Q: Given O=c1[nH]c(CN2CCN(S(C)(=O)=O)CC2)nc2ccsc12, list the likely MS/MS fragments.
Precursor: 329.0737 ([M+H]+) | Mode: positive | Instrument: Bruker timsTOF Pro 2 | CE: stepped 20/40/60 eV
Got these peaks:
strong (>30%): 177.0701 329.0742
medium (5-30%): 83.0605 97.0763 166.0204 179.0664
weak (<5%): 68.0496 70.0653 99.0911 126.0012 135.0020 165.0127
CCS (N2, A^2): 167.3
